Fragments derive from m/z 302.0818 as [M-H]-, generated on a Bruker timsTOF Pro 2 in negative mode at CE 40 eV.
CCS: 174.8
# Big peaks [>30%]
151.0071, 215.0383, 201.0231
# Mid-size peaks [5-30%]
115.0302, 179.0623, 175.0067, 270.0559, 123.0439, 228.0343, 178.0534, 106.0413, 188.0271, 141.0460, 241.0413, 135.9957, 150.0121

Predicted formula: C14H14ClN5O
Write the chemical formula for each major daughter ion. 270.0559 C13H9ClN5-; 228.0343 C12H7ClN3-; 215.0383 C12H8ClN2-; 201.0231 C11H6ClN2-; 179.0623 C12H7N2-; 175.0067 C9H4ClN2-; 151.0071 C7H4ClN2-; 115.0302 C7H3N2-
Proposed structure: COC1CN(c2ccc(C#N)c(Cl)c2)CC1c1c[nH]nn1
